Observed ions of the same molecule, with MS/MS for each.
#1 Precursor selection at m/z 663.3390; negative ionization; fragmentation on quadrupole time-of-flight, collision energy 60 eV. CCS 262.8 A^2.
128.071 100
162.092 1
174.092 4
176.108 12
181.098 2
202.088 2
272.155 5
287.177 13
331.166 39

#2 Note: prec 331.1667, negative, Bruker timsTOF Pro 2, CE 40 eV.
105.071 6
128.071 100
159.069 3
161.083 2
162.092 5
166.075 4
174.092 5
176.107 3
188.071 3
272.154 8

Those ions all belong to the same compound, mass 332.1731 from 663.3390 as [2M-H]-, 332.1740 from 331.1667 as [M-H]-.
{"formula": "C18H24N2O4", "fragments": "from the [2M-H]- precursor, 331.166 C18H23N2O4-; 287.177 C17H23N2O2-; 176.108 C11H14NO-; 174.092 C11H12NO-; 128.071 C6H10NO2-", "smiles": "Cc1ccc(C)c(C(=O)N(C)CC(=O)N2CCC(C(=O)O)CC2)c1"}
